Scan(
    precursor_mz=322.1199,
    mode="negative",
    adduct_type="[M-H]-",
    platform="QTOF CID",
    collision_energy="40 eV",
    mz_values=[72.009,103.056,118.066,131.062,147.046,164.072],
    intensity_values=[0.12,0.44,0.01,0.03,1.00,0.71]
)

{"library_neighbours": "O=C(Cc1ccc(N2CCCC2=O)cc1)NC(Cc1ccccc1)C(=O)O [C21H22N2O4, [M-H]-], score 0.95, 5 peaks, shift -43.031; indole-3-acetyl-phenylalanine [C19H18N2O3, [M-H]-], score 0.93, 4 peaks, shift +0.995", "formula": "C18H17N3O3", "precursor_ion": "C18H16N3O3-", "fragments": "164.072 C9H10NO2-, 147.046 C9H7O2-, 103.056 C8H7-", "name": "(2R)-2-(2-{imidazo[1,2-a]pyridin-2-yl}acetamido)-3-phenylpropanoic acid", "smiles": "c1(CC(NC(=O)Cc2cn3ccccc3n2)C(=O)O)ccccc1"}
